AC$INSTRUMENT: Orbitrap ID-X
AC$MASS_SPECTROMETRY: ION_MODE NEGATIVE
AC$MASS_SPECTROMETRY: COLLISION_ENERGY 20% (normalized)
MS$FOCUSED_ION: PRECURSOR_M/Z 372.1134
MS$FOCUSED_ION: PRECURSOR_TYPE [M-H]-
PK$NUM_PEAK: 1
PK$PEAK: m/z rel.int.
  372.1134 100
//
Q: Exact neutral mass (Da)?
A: 373.1209
Q: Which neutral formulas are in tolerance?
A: C17H19N5O3S (-0.5 ppm), C9H21ClFN9O2S (-1.3 ppm), C10H13F6N9 (+2.3 ppm), C9H18ClF2N9O3 (+4.7 ppm); 49 CHNOPSFCl formulas within 5 ppm
Q: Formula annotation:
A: C17H19N5O3S
Q: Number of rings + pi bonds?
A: 11
Q: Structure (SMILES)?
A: CN(C)S(=O)(=O)N1CCc2c(nc3cc(-c4ccccc4)[nH]n3c2=O)C1
Q: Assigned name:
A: N~6~,N~6~-DIMETHYL-9-OXO-2-PHENYL-5,7,8,9-TETRAHYDROPYRAZOLO[1,5-A]PYRIDO[3,4-D]PYRIMIDINE-6(1H)-SULFONAMIDE
